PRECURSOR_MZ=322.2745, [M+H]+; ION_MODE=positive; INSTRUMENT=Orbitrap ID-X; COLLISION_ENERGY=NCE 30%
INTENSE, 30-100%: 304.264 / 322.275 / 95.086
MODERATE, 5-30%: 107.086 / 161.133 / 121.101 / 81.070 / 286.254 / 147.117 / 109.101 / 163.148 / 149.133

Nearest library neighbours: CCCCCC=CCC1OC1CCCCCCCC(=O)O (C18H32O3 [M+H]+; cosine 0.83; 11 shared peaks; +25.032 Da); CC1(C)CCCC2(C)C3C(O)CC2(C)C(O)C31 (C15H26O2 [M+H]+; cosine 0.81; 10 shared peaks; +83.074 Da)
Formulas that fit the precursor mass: C20H35NO2 (+1.4 ppm), C17H36FNO3 (-2.2 ppm), C15H36ClN5 (+4.0 ppm); 4 CHNOPSFCl formulas within 5 ppm
Provide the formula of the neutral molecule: C20H35NO2
Label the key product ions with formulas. 304.264 C20H34NO+, 286.254 C20H32N+, 161.133 C12H17+, 147.117 C11H15+, 121.101 C9H13+, 107.086 C8H11+, 95.086 C7H11+, 81.070 C6H9+
Present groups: alcohol; primary amine
Deduced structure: C=C1CCC2C(CN)C(C3(C)CCC(O)CC3CO)CCC12C
Name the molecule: rosiptor
